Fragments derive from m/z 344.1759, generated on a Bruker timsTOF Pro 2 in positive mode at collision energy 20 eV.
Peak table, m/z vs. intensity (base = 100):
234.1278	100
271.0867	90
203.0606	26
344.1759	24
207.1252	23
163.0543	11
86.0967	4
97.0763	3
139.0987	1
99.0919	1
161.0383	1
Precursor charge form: [M+H]+. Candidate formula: C14H25N5O3S. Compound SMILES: CC(C)N(C)S(=O)(=O)N1CCN(Cc2noc(C3CC3)n2)CC1.
